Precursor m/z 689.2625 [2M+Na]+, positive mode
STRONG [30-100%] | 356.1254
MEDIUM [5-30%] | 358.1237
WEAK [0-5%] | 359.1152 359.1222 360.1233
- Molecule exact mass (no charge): 333.1356
- Give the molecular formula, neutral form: C16H20ClN5O
- Instrument: Bruker timsTOF Pro 2
- Collision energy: 20 eV
- CCS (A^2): 284.7
